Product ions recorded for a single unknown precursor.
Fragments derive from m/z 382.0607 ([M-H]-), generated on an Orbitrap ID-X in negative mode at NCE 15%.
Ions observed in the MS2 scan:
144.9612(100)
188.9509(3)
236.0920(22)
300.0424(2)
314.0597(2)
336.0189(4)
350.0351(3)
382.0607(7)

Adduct [M-H]- -> M = 382.0607 + 1.0073 = 383.0680 Da
A 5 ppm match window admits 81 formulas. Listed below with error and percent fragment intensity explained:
C13H17F3N3O3PS -0.1 ppm, 95%
C12H20Cl2N5O3P -0.3 ppm, 97%
C10H16ClFN7O4P +1.5 ppm, 97%
C15H21ClF2NO2PS -1.9 ppm, 97%
C18H19Cl2NO4 -3.0 ppm, 97%
Tie-break: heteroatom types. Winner C18H19Cl2NO4 (-3.0 ppm, RDBE 9); runner-up C12H20Cl2N5O3P needs more element kinds.
The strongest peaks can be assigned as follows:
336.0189 C16H12Cl2NO3-, loss of ethanol (C2H6O)
236.0920 C12H14NO4-, loss of C6H4Cl2
144.9612 C6H3Cl2-, loss of C12H15NO4
Structural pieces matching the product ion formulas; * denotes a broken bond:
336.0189 *C(=O)C1=C(C)NC(C)=C(C(=O)OC)C1c1cccc(Cl)c1Cl
236.0920 *C1C(C(=O)OC)=C(C)NC(C)=C1C(=O)OCC
144.9612 *c1cccc(Cl)c1Cl
This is felodipine (C18H19Cl2NO4): CCOC(=O)C1=C(C)NC(C)=C(C(=O)OC)C1c1cccc(Cl)c1Cl
Name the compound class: Hydropyridines
